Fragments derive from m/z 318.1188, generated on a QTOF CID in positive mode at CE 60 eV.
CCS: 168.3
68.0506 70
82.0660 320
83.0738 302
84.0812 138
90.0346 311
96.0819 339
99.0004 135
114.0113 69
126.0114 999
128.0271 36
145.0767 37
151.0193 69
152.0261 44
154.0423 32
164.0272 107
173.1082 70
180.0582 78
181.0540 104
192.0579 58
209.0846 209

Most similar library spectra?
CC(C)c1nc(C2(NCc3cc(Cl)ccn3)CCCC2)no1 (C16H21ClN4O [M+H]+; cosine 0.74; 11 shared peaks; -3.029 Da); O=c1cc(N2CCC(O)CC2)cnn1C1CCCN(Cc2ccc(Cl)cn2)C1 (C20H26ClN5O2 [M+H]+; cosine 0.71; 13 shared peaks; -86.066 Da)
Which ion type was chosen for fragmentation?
[M+H]+
Elemental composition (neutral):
C14H18ClF2N3O
What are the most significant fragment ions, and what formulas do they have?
192.0579 C11H11ClN+; 173.1082 C8H14FN2O+; 96.0819 C6H10N+; 90.0346 C3H5FNO+; 84.0812 C5H10N+; 83.0738 C5H9N+; 82.0660 C5H8N+; 68.0506 C4H6N+
Seeing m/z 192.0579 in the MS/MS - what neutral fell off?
C3H8F2N2O
Which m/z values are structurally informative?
84.0812 = tetrahydropyridinium (piperidine type)
Q: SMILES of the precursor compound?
O=C(NCC(F)F)C1CCCCN1Cc1ncccc1Cl
Library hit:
(2S)-1-[(3-chloropyridin-2-yl)methyl]-N-(2,2-difluoroethyl)piperidine-2-carboxamide
